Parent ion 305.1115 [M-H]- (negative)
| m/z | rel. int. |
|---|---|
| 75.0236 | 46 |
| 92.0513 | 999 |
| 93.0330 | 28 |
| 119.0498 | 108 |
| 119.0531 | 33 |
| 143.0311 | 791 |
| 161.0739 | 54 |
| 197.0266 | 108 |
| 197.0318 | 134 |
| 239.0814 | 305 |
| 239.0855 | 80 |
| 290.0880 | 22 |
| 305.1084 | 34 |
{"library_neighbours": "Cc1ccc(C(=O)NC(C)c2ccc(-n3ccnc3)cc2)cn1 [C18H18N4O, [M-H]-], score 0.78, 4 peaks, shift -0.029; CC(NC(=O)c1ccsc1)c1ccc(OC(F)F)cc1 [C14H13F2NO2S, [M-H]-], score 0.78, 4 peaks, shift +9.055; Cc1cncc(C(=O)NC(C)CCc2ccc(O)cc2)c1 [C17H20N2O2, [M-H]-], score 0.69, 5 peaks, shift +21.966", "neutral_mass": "306.1180", "formula": "C16H16F2N2O2", "fragments": "239.0814 C14H11N2O2-, 143.0311 C7H5F2O-, 119.0498 C8H7O-, 75.0236 C6H3-", "rdbe": "9", "name": "N-{1-[4-(difluoromethoxy)phenyl]ethyl}-6-methylpyridine-3-carboxamide", "smiles": "Cc1ccc(C(=O)NC(C)c2ccc(OC(F)F)cc2)cn1", "instrument": "Bruker timsTOF Pro 2", "collision_energy": "40 eV", "ccs": "175.3"}
